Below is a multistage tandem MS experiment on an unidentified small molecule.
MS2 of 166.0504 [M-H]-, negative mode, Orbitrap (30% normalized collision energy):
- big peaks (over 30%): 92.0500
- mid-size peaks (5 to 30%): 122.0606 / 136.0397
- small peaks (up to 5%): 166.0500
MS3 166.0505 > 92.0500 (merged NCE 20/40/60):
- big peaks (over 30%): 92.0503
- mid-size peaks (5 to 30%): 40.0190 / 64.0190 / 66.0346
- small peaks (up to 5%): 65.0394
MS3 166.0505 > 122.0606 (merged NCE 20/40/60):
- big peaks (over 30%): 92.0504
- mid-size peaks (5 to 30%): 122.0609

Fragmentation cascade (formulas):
C8H8NO3- -(C2H2O3)-> C6H6N-
C8H8NO3- -(CO2)-> C7H8NO-
Formula: C8H9NO3
Smiles: O=C(O)c1cc2c([nH]1)CCOC2
